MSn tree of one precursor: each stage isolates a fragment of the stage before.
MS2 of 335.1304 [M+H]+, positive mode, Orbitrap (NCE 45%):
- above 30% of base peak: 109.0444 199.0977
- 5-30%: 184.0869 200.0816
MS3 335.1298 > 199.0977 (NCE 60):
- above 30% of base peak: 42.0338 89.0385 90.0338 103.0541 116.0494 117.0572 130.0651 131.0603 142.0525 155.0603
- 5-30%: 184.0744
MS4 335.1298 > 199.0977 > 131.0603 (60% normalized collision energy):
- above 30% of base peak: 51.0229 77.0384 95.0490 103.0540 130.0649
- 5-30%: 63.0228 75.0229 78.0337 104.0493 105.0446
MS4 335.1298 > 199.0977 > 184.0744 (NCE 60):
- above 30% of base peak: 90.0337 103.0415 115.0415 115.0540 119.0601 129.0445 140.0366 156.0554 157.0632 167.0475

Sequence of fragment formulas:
C19H16FN4O+ -(C8H5FO)-> C11H11N4+ -(C3H4N2)-> C8H7N2+
C19H16FN4O+ -(C8H5FO)-> C11H11N4+ -(CH3)-> C10H8N4+
{"formula": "C19H15FN4O", "smiles": "Cn1nccc1-c1cccc(-c2noc(Cc3ccccc3F)n2)c1", "name": "5-[(2-FLUOROPHENYL)METHYL]-3-[3-(1-METHYL-1H-PYRAZOL-5-YL)PHENYL]-1,2,4-OXADIAZOLE"}
